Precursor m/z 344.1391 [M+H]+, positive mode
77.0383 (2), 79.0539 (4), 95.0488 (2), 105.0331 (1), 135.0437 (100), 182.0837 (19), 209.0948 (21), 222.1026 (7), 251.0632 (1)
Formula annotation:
C21H17N3O2
Can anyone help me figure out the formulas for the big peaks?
222.1026 C14H12N3+; 209.0948 C13H11N3+; 135.0437 C8H7O2+; 79.0539 C6H7+
Count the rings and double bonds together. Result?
15
Structure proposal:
c1(-c2cccc(NCc3ccc4c(c3)OCO4)c2)nc2ccccc2[nH]1
MS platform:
Orbitrap ID-X
Which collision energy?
NCE 60
